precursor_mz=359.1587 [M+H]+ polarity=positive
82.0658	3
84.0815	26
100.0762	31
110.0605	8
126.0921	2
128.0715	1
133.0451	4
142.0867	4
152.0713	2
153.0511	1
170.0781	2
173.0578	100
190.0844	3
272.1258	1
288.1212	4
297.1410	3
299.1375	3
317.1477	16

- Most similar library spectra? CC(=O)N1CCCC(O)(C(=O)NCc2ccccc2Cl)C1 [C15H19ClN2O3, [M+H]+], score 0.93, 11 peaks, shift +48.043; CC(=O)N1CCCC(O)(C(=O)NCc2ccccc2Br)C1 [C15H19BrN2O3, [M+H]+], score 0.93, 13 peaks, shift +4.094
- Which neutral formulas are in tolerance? C17H21F3N2O3 (+2.8 ppm), C15H18F4N6 (-4.1 ppm), C23H19FN2O (+9.2 ppm); 73 CHNOPSFCl formulas within 10 ppm
- Chemical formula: C17H21F3N2O3
- Exercise: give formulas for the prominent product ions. 173.0578 C9H8F3+, 100.0762 C5H10NO+, 84.0815 C5H10N+
- Calculate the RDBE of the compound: 7
- Best-matching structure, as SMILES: CC(=O)N1CCCC(O)(C(=O)NCc2ccc(C(F)(F)F)cc2C)C1
- Instrument: Bruker timsTOF Pro 2
- Which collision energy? 40 eV
- Collision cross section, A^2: 183.3
